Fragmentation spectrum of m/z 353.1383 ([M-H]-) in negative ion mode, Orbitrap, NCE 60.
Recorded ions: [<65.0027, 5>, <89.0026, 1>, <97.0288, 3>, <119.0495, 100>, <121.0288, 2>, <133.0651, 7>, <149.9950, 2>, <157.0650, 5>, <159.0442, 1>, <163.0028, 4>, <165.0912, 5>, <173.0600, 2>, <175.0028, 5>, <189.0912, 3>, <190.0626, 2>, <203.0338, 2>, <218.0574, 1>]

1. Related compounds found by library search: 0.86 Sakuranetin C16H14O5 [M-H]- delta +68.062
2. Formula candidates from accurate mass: C19H24F2O2S (-2.6 ppm), C21H22O5 (-3.2 ppm), C14H27O8P (+3.5 ppm), C17H23F5S (+4.3 ppm); 38 CHNOPSFCl formulas within 5 ppm
3. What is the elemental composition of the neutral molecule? C21H22O5
4. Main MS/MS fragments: 165.0912 C10H13O2-, 163.0028 C8H3O4-, 157.0650 C11H9O-, 133.0651 C9H9O-, 119.0495 C8H7O-
5. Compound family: Phenylpropanoids and polyketides > Flavonoids > Flavans
6. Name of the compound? Isoxanthohumol(Sophora)
7. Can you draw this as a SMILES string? COc1cc(O)c(CC=C(C)C)c2c1C(=O)CC(c1ccc(O)cc1)O2
8. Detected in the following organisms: Humulus lupulus, Sophora flavescens, Megaselia flavescens
